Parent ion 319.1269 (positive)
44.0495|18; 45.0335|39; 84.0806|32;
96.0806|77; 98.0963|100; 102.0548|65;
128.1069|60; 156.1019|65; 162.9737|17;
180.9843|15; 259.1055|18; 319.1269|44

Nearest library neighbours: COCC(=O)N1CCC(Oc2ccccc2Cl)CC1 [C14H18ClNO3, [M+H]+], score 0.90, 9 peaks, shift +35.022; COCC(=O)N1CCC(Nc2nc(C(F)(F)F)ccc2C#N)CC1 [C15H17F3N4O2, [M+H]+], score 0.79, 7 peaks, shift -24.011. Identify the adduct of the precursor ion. [M+H]+. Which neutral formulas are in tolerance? C14H17F3N2O3 (+1.6 ppm), C12H19F5N2S (+2.2 ppm), C9H21ClF2N6S (-2.8 ppm), C19H20ClFO (+3.0 ppm), C12H22N4O2S2 (+3.8 ppm); 26 CHNOPSFCl formulas within 5 ppm. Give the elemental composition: C14H17F3N2O3. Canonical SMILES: COCC(=O)N1CCC(COc2cccc(C(F)(F)F)n2)C1. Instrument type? Orbitrap ID-X. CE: NCE 30%.
